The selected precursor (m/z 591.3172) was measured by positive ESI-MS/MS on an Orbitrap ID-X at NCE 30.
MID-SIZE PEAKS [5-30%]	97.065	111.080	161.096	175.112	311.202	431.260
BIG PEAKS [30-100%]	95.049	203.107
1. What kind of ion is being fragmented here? [M+H]+
2. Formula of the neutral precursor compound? C32H46O10
3. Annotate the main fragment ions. 311.202 C21H27O2+, 203.107 C13H15O2+, 175.112 C12H15O+, 161.096 C11H13O+, 95.049 C6H7O+
4. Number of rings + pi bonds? 10
5. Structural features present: carboxylic acid, ester, ketone, alcohol
6. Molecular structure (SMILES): CC(=O)OC(C)(C)C=CC(=O)C(C)(O)C1C(O)CC2(C)C3CC=C(C(C)(C)C(=O)O)C(CC(=O)O)C3(C)C(=O)CC12C
